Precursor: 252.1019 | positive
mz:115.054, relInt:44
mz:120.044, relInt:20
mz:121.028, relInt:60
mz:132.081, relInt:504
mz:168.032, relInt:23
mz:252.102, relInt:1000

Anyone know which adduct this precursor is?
[M+H]+
Q: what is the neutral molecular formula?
C16H13NO2
Degree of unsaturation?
11
Propose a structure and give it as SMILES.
Oc1ccccc1C1=NC2c3ccccc3CC2O1
Instrument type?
Orbitrap ID-X
Which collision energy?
NCE 20
